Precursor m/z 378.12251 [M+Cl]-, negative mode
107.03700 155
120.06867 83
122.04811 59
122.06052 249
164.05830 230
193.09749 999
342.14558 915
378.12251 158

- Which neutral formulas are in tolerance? C18H21N3O4 (-0.3 ppm), C10H23ClFN7O3 (-1.1 ppm), C19H22FN3S (+3.7 ppm), C14H28F2NO2PS (-4.5 ppm), C21H20F3N (-4.9 ppm); 27 CHNOPSFCl formulas within 5 ppm
- What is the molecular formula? C18H21N3O4
- Any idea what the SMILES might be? CCOC(=O)c1cc(NC(=O)Nc2cccc(OC)c2)c(C)nc1C
- Instrument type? Orbitrap ID-X
- Energy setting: stepped or merged NCE 15/20/60
